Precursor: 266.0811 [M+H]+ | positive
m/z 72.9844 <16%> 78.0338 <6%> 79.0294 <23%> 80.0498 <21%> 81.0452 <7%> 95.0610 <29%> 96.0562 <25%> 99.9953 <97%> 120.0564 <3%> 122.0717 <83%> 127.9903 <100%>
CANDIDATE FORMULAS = C11H12ClN5O (+3.0 ppm), C9H8FN7O2 (+5.6 ppm), C12H7N7O (+9.9 ppm); 27 CHNOPSFCl formulas within 10 ppm
FORMULA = C11H12ClN5O
SMILES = O=C(NCCNc1ncccn1)c1cc(Cl)c[nH]1
INSTRUMENT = Bruker timsTOF Pro 2
COLLISION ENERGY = 60 eV
